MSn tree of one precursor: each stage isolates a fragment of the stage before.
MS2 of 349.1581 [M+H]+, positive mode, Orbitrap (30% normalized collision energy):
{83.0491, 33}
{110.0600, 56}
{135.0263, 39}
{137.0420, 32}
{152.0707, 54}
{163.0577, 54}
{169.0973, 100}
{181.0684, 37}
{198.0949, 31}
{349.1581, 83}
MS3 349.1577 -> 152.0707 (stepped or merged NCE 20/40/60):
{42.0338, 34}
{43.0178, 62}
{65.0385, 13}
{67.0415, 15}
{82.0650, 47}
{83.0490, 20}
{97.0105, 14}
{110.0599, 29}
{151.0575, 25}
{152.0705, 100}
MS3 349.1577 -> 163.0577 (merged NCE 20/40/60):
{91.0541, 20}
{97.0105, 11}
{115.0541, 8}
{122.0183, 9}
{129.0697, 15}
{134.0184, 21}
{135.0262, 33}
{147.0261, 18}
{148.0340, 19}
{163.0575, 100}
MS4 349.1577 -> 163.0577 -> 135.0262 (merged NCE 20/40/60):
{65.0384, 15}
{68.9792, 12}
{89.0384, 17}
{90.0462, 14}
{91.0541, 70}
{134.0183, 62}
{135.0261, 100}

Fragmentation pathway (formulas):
C18H25N2O3S+ -(C10H15NOS)-> C8H10NO2+
C18H25N2O3S+ -(C8H14N2O3)-> C10H11S+ -(C2H4)-> C8H7S+
Molecular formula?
C18H24N2O3S
Proposed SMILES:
Cc1noc(C)c1CCC(=O)NCC1(c2ccsc2)CCOCC1
